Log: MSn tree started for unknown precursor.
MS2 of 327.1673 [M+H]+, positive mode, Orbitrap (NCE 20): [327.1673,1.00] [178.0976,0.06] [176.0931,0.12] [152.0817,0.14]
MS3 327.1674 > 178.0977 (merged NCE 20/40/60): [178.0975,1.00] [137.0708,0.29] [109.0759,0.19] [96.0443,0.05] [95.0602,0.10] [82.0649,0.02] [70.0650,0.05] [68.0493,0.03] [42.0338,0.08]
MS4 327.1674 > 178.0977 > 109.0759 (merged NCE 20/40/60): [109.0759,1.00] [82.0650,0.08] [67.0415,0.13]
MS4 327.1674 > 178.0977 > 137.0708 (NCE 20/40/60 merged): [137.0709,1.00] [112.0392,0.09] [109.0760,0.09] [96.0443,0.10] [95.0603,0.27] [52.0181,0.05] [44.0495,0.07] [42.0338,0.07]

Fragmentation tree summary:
C15H19N8O+ -(C6H7N5)-> C9H12N3O+ -(C2H3N)-> C7H9N2O+
Molecular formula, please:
C15H18N8O
Identified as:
4-methoxy-6-(4-{3-methyl-[1,2,4]triazolo[4,3-a]pyrazin-8-yl}piperazin-1-yl)pyrimidine
Propose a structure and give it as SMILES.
COc1cc(N2CCN(c3nccn4c(C)nnc34)CC2)ncn1
